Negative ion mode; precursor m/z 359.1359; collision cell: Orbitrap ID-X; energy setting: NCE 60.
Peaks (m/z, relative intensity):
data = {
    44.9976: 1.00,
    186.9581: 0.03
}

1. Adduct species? [M+HCOO]-
2. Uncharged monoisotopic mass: 314.1379
3. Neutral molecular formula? C16H18N4O3
4. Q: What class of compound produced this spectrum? Phenylpropanoids and polyketides / Coumarins and derivatives
5. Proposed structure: O=c1oc2ccccc2c2c1nnn2CCCN1CCOCC1
